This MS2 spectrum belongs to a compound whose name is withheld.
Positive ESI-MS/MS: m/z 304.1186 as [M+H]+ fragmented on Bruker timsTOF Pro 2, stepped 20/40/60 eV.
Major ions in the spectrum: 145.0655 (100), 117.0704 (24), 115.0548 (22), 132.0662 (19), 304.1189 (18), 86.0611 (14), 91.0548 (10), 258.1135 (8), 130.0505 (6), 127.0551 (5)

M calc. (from [M+H]+): 304.1186 - 1.0073 = 303.1113 Da
Filtering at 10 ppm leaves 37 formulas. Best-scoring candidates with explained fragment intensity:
C16H17NO5 +2.1 ppm, 93%
C10H18N5O4P +5.6 ppm, 87%
C11H15F2N5O3 -9.8 ppm, 91%
Rather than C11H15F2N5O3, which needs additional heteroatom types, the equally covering C16H17NO5 is selected (+2.1 ppm, RDBE 9).
Explained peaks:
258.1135 C15H16NO3+, loss of formic acid (or H2O + CO) (CH2O2)
145.0655 C10H9O+, loss of C6H9NO4
132.0662 C5H10NO3+, loss of C11H8O2
117.0704 C9H9+, loss of C7H9NO5
115.0548 C9H7+, loss of C7H11NO5
91.0548 C7H7+, loss of C9H11NO5
86.0611 C4H8NO+, loss of C12H10O4
Result: 4-[2-(1-benzofuran-2-yl)propanoyl]morpholine-2-carboxylic acid | C16H17NO5 | c12ccccc1oc(C(C)C(=O)N1CCOC(C(=O)O)C1)c2
